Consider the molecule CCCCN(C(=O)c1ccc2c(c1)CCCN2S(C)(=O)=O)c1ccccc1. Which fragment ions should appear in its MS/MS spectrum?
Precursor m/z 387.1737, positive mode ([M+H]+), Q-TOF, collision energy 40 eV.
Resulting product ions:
106.0660   2%; 120.0451   9%; 131.0739   100%; 133.0656   2%; 150.1286   3%; 158.0607   16%; 159.0686   42%; 238.0540   99%; 240.0520   8%; 251.1182   48%; 280.1690   3%; 281.1777   10%; 307.1811   71%; 308.1874   51%; 387.1742   4%
